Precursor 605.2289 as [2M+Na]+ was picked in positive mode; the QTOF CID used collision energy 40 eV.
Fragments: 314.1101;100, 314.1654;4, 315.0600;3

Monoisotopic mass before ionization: 291.1195. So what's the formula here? C12H16F3N3O2.
